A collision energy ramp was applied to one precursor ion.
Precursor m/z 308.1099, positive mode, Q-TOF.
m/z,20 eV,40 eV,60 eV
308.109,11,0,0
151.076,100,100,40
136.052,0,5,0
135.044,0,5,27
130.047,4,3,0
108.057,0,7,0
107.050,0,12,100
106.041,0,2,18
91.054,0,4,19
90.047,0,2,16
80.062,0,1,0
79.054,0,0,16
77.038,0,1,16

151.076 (C9H11O2+) is most intense at low collision energy but is overtaken by 107.050 (C7H7O+) at high collision energy.
Adduct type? [M+H]+. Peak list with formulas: 151.076 C9H11O2+; 135.044 C8H7O2+; 107.050 C7H7O+; 106.041 C7H6O+; 91.054 C7H7+; 90.047 C7H6+; 79.054 C6H7+; 77.038 C6H5+. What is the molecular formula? C16H15F2NO3. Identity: N-(2,4-difluorophenyl)-2-(3,4-dimethoxyphenyl)acetamide. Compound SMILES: COc1ccc(CC(=O)Nc2ccc(F)cc2F)cc1OC.
